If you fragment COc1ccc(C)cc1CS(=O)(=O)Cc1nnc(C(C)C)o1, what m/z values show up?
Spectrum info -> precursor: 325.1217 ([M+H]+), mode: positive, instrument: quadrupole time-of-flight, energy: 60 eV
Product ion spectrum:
77.0386 : 474 [C6H5+]
79.0542 : 485 [C6H7+]
91.0537 : 22 [C7H7+]
103.0544 : 327 [C8H7+]
105.0701 : 999 [C8H9+]
135.0808 : 29 [C9H11O+]
CCS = 169.8
